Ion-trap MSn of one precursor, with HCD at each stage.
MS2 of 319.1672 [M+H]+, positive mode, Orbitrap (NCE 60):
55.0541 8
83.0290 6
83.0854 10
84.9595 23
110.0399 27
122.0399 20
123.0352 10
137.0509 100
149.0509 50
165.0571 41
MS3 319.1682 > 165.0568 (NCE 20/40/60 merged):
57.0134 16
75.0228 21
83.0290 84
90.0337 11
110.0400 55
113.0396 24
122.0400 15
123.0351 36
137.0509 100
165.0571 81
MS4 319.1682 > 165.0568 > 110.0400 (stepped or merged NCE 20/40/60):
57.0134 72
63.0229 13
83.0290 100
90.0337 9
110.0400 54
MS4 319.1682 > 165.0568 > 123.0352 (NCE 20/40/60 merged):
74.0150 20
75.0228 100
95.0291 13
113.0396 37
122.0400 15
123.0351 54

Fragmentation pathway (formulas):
C15H20FN6O+ -(C8H14N2O)-> C7H6FN4+ -(CHN3)-> C6H5FN+
C15H20FN6O+ -(C8H14N2O)-> C7H6FN4+ -(CH2N2)-> C6H4FN2+
FORMULA: C15H19FN6O
SMILES: O=C(NCc1nnnn1-c1ccc(F)cc1)NC1CCCCC1
